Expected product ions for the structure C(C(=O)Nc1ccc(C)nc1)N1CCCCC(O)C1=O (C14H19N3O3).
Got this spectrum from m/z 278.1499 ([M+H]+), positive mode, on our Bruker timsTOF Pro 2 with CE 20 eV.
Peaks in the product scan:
m/z        rel_int
278.150    615
170.081    1000
142.087    884
114.092    306
109.076    182
